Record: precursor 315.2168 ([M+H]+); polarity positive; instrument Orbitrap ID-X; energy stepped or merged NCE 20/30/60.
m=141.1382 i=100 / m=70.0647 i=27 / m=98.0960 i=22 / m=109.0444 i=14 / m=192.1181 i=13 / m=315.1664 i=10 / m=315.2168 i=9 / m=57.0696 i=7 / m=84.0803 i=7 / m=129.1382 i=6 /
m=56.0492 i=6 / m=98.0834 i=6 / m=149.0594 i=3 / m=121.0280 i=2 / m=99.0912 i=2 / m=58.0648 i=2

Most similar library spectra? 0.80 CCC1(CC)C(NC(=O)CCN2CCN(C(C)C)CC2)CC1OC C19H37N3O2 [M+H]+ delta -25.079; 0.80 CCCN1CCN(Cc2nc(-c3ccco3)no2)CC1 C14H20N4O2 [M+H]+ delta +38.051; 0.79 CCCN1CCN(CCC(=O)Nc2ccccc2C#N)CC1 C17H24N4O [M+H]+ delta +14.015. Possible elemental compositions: C17H30O5 (+0.6 ppm), C11H23FN10 (+1.3 ppm), C18H26N4O (-3.6 ppm); 8 CHNOPSFCl formulas within 5 ppm. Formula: C18H26N4O. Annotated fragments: 141.1382 C8H17N2+, 129.1382 C7H17N2+, 98.0960 C6H12N+, 98.0834 C5H10N2+, 84.0803 C5H10N+, 70.0647 C4H8N+, 57.0696 C4H9+, 56.0492 C3H6N+. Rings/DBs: 8. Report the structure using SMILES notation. Cc1ccc(-c2noc(CCN3CCN(C(C)C)CC3)n2)cc1. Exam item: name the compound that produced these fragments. 1-{2-[3-(4-methylphenyl)-1,2,4-oxadiazol-5-yl]ethyl}-4-(propan-2-yl)piperazine.
